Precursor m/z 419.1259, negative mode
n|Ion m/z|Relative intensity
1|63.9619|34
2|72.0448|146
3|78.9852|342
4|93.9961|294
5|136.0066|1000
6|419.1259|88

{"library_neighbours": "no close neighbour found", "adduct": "[M-H]-", "candidate_formulas": "C18H23F3N2O4S (+0.3 ppm), C10H26Cl2N10O2S (-1.5 ppm), C13H24ClF3N6O2S (+2.3 ppm), C21H25FN2O2S2 (-2.3 ppm), C10H23Cl2FN10O3 (+3.8 ppm); 109 CHNOPSFCl formulas within 5 ppm", "formula": "C18H23F3N2O4S", "fragments": "93.9961 CH4NO2S-, 72.0448 C3H6NO-, 63.9619 O2S-", "smiles": "C(C(=O)NC)S(=O)(=O)C1CCN(C(=O)CCc2ccc(C(F)(F)F)cc2)CC1", "instrument": "Orbitrap ID-X", "collision_energy": "30% (normalized)"}
